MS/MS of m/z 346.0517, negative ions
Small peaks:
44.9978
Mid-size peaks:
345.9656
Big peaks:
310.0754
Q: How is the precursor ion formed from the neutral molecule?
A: [M+Cl]-
Q: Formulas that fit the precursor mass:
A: C12H19F2NO2S2 (-0.7 ppm), C17H14ClN3O (-0.8 ppm), C14H17NO5S (-1.4 ppm), C11H19Cl2F4N (-2.5 ppm), C14H15ClFN3O2 (-4.4 ppm); 22 CHNOPSFCl formulas within 5 ppm
Q: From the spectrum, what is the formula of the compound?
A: C17H14ClN3O
Q: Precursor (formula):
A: C17H14Cl2N3O-
Q: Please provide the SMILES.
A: Cc1nc2ccc(NC(=O)c3ccc(Cl)cc3)cc2nc1C
Q: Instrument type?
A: Orbitrap ID-X
Q: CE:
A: 20% (normalized)
